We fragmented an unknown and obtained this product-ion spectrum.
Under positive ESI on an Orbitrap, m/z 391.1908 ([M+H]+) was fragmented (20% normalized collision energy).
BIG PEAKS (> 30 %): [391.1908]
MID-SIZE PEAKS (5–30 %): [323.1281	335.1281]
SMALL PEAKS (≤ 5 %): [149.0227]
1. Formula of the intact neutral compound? C25H26O4
2. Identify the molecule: Erysubin f
3. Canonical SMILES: CC(C)=CCc1cc(-c2coc3c(CC=C(C)C)c(O)ccc3c2=O)ccc1O
4. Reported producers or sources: Erythrina poeppigiana, Erythrina variegata and 3 more
